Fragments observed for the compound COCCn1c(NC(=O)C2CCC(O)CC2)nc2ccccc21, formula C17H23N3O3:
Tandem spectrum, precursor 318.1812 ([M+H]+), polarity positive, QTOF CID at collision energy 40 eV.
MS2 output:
              m/z RelativeIntensity
           79.054                62
           81.070               306
          134.072               145
          160.087               125
          192.114               999
Collision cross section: 177.3
